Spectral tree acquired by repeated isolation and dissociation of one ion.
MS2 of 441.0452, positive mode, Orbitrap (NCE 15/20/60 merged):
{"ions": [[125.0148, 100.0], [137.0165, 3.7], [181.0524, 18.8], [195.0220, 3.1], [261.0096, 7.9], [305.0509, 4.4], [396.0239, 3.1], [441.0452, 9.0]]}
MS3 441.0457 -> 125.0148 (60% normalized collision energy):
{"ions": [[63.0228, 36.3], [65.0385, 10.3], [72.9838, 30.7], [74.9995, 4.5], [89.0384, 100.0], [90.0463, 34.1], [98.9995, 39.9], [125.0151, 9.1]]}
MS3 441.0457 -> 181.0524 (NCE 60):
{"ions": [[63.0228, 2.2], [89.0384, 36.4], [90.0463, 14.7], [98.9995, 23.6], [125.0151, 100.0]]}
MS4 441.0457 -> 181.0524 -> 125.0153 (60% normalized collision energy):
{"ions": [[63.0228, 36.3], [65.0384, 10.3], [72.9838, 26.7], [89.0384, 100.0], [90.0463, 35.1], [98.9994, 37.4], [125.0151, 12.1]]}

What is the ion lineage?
C17H18ClN4O4S2+ -(C10H12N4O4S2)-> C7H6Cl+
C17H18ClN4O4S2+ -(C8H8N2O4S2)-> C9H10ClN2+ -(C2H4N2)-> C7H6Cl+
Precursor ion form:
[M+H]+
From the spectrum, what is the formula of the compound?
C17H17ClN4O4S2
Putative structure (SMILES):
Cc1nc(-c2cc(S(=O)(=O)NCC(=O)NCc3ccccc3Cl)c(C)s2)no1
Compound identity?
N-[(2-CHLOROPHENYL)METHYL]-2-[2-METHYL-5-(5-METHYL-1,2,4-OXADIAZOL-3-YL)THIOPHENE-3-SULFONAMIDO]ACETAMIDE
